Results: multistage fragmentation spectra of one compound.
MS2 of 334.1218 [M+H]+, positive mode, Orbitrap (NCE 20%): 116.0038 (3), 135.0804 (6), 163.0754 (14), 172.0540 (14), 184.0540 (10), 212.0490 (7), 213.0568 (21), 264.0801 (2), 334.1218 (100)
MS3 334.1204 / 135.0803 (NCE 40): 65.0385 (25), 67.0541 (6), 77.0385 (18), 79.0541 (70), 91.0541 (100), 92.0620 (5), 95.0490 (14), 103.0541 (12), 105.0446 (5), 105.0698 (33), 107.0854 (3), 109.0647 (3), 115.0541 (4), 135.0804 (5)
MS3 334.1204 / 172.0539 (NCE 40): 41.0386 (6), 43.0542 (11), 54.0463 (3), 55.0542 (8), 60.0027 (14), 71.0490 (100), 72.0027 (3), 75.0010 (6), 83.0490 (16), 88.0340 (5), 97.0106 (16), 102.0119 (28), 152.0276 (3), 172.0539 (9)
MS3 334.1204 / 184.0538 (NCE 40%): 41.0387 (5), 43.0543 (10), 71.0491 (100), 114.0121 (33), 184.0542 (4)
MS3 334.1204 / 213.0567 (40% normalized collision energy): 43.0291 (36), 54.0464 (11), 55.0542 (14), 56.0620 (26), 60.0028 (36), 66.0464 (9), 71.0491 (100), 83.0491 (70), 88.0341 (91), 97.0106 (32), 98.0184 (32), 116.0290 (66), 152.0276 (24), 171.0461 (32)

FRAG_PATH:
C16H20N3O3S+, minus C7H9N3O2S gives C9H11O+
C16H20N3O3S+, minus C10H10O2 gives C6H10N3OS+
C16H20N3O3S+, minus C9H10O2 gives C7H10N3OS+
C16H20N3O3S+, minus C8H9O gives C8H11N3O2S+
1. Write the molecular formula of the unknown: C16H19N3O3S
2. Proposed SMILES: Cc1cccc(C)c1OCC(=O)Nc1nnc(C2CCCO2)s1
